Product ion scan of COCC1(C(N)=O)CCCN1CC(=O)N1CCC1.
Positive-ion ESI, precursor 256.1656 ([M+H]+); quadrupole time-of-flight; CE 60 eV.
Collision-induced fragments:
# strong
82.065 [C5H8N+] 94.065 [C6H8N+] 96.081 [C6H10N+] 98.061 [C5H8NO+] 114.092 [C6H12NO+] 126.092 [C7H12NO+]
# medium
70.065 [C4H8N+] 78.034 [C5H4N+] 80.050 [C5H6N+] 81.058 [C5H7N+] 83.073 [C5H9N+] 84.081 [C5H10N+] 85.065 [C5H9O+] 86.060 [C4H8NO+] 98.097 [C6H12N+] 110.061 [C6H8NO+] 111.068 [C6H9NO+] 112.076 [C6H10NO+]
# weak
93.057 [C6H7N+] 124.076 [C7H10NO+]
Collision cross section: 157.1
